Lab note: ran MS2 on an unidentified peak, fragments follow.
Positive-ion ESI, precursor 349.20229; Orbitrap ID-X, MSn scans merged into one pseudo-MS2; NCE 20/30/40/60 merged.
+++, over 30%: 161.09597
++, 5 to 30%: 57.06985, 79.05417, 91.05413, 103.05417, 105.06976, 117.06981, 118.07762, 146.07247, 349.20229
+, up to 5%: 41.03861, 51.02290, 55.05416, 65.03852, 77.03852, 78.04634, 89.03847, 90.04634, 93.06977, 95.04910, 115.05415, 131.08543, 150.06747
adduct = [M+H]+
formula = C21H24N4O
smiles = Cc1ccc(-c2nc(N)n(C(=O)c3ccc(C(C)(C)C)cc3)n2)cc1C
